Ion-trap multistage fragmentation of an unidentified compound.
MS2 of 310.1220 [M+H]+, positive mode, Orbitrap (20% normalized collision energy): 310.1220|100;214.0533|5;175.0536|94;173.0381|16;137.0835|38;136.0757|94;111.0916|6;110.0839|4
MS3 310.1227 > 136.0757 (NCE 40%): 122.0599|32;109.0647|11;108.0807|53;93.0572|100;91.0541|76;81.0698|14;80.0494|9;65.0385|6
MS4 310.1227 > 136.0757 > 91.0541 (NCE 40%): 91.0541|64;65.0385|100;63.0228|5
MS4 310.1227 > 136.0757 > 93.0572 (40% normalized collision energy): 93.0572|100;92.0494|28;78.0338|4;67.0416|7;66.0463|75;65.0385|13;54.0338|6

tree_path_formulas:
C14H20N3O3S+ -(C6H10N2O2S)-> C8H10NO+ -(CH3NO)-> C7H7+
C14H20N3O3S+ -(C6H10N2O2S)-> C8H10NO+ -(C2H3O)-> C6H7N+
Identify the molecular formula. C14H19N3O3S
Give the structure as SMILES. CCc1ccc(O)c(NS(=O)(=O)c2c(C)nn(C)c2C)c1
